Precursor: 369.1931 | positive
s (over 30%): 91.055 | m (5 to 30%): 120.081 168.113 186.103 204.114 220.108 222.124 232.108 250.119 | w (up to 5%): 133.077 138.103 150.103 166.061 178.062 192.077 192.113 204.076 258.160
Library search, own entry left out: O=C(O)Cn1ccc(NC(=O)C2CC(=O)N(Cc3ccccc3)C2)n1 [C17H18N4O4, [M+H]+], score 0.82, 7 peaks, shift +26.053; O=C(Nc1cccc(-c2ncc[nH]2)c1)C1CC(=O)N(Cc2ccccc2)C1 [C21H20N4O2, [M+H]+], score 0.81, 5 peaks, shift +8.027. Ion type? [M+H]+. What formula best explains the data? C20H24N4O3. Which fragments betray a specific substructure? 91.055 = benzyl/tropylium. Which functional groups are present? amide, lactam, benzene ring, pyrazole. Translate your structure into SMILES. O=C(Nc1cc(C2CCOCC2)[nH]n1)C1CC(=O)N(Cc2ccccc2)C1. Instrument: Bruker timsTOF Pro 2. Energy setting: 40 eV. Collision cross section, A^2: 190.5.
